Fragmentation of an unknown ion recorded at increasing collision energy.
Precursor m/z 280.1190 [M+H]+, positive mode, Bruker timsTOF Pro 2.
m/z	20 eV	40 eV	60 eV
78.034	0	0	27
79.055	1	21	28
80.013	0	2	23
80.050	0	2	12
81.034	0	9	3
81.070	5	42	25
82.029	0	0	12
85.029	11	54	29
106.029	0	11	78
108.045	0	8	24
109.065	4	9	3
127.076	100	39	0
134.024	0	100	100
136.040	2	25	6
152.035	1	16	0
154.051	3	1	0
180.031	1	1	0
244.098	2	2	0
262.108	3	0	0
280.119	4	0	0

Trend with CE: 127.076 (C7H11O2+) dominant early, 134.024 (C7H4NO2+) dominant late.
Q: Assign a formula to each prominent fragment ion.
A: 152.035 C7H6NO3+; 136.040 C7H6NO2+; 134.024 C7H4NO2+; 127.076 C7H11O2+; 108.045 C6H6NO+; 106.029 C6H4NO+; 85.029 C4H5O2+; 82.029 C4H4NO+
Q: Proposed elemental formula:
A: C14H17NO5
Q: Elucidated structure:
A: O=C(CCC1CCCO1)Nc1ccc(O)c(C(=O)O)c1
